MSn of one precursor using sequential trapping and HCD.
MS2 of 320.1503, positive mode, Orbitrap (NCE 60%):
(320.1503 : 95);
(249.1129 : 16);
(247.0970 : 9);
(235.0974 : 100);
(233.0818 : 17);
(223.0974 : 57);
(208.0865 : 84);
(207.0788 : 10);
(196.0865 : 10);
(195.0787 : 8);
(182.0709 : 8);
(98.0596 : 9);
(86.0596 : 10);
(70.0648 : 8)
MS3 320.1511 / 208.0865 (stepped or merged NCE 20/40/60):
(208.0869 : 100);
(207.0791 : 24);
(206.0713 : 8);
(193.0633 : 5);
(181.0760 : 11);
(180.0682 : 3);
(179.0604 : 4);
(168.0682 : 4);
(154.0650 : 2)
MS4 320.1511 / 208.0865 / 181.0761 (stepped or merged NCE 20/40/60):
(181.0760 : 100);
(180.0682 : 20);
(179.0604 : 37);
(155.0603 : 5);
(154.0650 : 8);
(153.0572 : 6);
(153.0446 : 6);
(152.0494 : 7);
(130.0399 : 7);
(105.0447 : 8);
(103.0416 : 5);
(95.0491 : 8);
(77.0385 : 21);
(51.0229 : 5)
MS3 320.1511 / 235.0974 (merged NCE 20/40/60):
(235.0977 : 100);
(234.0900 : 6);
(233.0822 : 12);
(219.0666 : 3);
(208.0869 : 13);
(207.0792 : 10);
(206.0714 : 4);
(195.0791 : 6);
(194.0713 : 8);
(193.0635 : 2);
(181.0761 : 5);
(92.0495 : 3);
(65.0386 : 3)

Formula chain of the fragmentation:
C18H18N5O+, minus C5H8N2O gives C13H10N3+, minus CHN gives C12H9N2+
C18H18N5O+, minus C4H7NO gives C14H11N4+
Question: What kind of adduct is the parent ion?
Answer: [M+H]+
Question: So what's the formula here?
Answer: C18H17N5O
Question: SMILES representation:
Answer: Cc1cc(N=CN2CCOCC2)n2c(nc3ccccc32)c1C#N
